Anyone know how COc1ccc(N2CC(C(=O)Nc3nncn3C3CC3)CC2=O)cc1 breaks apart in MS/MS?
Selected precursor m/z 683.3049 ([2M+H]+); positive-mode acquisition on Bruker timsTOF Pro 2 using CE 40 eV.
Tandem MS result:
BIG PEAKS (>30%): 342.157 [C17H20N5O3+] | MID-SIZE PEAKS (5-30%): 207.089 [C9H11N4O2+], 179.092 [C8H11N4O+] | SMALL PEAKS (<5%): 219.090
Ion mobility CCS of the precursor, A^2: 248.5
